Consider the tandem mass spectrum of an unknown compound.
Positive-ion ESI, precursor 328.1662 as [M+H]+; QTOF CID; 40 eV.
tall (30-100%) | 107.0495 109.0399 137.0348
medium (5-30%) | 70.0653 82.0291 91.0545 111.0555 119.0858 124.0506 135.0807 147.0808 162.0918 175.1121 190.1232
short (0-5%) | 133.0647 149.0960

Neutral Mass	327.1583
Diagnostic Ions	91.0545 = benzyl/tropylium, 70.0653 = pyrrolinium (proline/pyrrolidine immonium)
Formula	C18H21N3O3
Groups	amide; benzene ring; pyrrolidine; pyrimidine
Smiles	CCOc1ccc(C2CCCN2C(=O)Cn2cccnc2=O)cc1
